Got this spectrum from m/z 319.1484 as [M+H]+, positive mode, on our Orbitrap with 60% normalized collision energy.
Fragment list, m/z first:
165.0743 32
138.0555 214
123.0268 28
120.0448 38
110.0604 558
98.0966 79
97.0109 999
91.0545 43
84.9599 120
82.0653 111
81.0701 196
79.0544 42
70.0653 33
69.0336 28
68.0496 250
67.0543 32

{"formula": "C17H22N2O2S", "smiles": "Cc1noc(C)c1CC(=O)NCC1(c2cccs2)CCCC1"}
